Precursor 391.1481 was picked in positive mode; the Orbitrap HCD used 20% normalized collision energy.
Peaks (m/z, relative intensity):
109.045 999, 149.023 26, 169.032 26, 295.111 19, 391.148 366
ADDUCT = [M+H]+
FORMULA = C20H23FN2O3S
FRAGMENTS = 109.045 C7H6F+
DIAGNOSTIC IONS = 109.045 = fluorobenzyl
SMILES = Cc1ccc(S(=O)(=O)NCC2CC(=O)N(Cc3ccc(F)cc3)C2)c(C)c1
